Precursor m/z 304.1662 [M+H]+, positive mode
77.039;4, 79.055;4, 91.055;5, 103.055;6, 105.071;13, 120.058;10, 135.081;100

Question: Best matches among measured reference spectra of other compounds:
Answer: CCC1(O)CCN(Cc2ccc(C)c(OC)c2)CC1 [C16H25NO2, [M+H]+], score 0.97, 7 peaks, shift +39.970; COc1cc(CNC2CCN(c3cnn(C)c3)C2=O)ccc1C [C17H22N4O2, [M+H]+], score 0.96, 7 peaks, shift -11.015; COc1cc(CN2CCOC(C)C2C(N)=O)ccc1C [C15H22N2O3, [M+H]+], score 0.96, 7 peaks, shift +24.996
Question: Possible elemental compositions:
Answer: C13H22FN3O4 (-1.7 ppm), C16H21N3O3 (+2.1 ppm), C10H22N7O2P (+5.5 ppm); 20 CHNOPSFCl formulas within 10 ppm
Question: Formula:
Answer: C16H21N3O3
Question: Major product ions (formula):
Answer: 135.081 C9H11O+, 105.071 C8H9+, 103.055 C8H7+
Question: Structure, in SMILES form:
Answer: COc1cc(CN2CCOC(c3nnc(C)o3)C2)ccc1C
Question: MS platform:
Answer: Bruker timsTOF Pro 2
Question: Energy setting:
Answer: 40 eV
